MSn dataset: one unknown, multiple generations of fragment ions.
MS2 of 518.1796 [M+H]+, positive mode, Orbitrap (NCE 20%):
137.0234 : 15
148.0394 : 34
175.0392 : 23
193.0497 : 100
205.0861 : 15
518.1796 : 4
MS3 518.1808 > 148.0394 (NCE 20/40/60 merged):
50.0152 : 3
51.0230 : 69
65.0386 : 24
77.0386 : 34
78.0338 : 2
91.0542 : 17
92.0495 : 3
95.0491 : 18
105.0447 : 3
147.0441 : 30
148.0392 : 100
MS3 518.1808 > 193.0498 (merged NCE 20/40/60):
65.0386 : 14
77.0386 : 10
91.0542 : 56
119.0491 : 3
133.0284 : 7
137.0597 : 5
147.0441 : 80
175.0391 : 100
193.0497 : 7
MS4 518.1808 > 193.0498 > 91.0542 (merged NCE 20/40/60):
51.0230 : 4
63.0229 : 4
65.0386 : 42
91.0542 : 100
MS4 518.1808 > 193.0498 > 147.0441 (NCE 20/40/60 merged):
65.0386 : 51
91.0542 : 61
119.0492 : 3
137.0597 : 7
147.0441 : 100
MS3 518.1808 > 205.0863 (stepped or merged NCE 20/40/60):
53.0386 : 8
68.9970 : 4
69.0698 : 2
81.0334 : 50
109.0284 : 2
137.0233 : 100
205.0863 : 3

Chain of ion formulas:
C29H28NO8+ -(C21H22O6)-> C8H6NO2+
C29H28NO8+ -(C19H19NO4)-> C10H9O4+ -(C3H2O4)-> C7H7+
C29H28NO8+ -(C19H19NO4)-> C10H9O4+ -(CH2O2)-> C9H7O2+
C29H28NO8+ -(C17H15NO5)-> C12H13O3+
{"formula": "C29H27NO8", "smiles": "O=C(O)CCc1cc(C(=O)c2ccc(OC3CCCC3)cc2O)ccc1OCc1ccc2c(=O)[nH]oc2c1"}
